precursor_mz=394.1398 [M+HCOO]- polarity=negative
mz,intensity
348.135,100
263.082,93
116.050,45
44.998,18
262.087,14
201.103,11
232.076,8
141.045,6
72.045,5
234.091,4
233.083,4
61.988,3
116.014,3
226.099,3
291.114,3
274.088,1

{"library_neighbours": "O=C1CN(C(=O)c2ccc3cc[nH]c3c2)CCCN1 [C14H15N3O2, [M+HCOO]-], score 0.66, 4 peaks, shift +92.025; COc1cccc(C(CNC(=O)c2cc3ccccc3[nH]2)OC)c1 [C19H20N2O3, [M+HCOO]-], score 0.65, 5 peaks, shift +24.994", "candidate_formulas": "C14H20N7O2P (0.0 ppm), C12H20F5N3O3 (-2.5 ppm), C13H24FN5OS2 (+2.8 ppm), C20H19N3O3 (-3.0 ppm), C13H19N9OS (-5.0 ppm); 32 CHNOPSFCl formulas within 5 ppm", "formula": "C20H19N3O3", "precursor_ion": "C21H20N3O5-", "fragments": "348.135 C20H18N3O3-, 263.082 C16H11N2O2-, 262.087 C17H12NO2-, 116.050 C8H6N-, 44.998 CHO2-", "groups": "amide, secondary amine, benzene ring, indole", "smiles": "CNC(=O)C1Cc2c([nH]c3ccccc23)C(c2ccc3c(c2)OCO3)N1", "instrument": "Orbitrap ID-X, MSn scans merged into one pseudo-MS2", "collision_energy": "stepped or merged NCE 15/20/40/60"}
